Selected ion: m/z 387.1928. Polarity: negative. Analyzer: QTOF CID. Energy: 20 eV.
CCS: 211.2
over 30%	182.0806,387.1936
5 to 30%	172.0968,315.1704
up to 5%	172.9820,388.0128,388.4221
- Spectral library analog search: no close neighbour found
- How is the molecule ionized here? [M-H]-
- What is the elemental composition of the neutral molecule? C21H28N2O5
- Precursor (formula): C21H27N2O5-
- Assigned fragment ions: 315.1704 C18H23N2O3-, 182.0806 C9H12NO3-, 172.0968 C8H14NO3-
- Neutral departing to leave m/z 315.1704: C3H4O2
- Ring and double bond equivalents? 9
- Connectivity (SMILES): Cc1cccc(N2CC(C(=O)N(CCC(=O)O)C3CCOCC3)CC2=O)c1C
